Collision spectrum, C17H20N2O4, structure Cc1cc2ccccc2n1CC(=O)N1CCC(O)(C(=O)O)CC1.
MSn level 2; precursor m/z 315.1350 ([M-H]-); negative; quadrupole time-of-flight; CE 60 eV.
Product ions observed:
# over 30%
69.0347 [C4H5O-]	98.0618 [C5H8NO-]	129.0575 [C6H9O3-]	130.0659 [C9H8N-]	142.0656 [C10H8N-]	144.0657 [C6H10NO3-]
# 5 to 30%
170.0629 [C11H8NO-]
# up to 5%
96.0461 [C5H6NO-]	116.0500 [C8H6N-]
